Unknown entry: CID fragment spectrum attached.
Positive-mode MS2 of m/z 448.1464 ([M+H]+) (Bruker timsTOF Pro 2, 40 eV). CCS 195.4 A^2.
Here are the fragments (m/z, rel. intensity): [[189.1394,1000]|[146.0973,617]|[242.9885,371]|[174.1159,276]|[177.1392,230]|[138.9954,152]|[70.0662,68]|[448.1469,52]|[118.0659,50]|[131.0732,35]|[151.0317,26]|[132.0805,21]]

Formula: C22H26ClN3O3S
Groups: amide, sulfone, tertiary amine, aniline nitrogen, benzene ring, piperazine, aryl chloride
Name: 1-(4-chlorobenzenesulfonyl)-N-{[2-(4-methylpiperazin-1-yl)phenyl]methyl}cyclopropane-1-carboxamide
Smiles: CN1CCN(c2ccccc2CNC(=O)C2(S(=O)(=O)c3ccc(Cl)cc3)CC2)CC1
